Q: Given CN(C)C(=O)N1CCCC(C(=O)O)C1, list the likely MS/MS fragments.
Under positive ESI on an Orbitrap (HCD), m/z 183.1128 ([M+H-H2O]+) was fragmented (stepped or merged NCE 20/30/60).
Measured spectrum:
**abundant** 183.1128, 72.0441
**less abundant** 155.1177, 110.0599, 58.0649
**low abundance** 127.0500, 101.0708, 67.0539
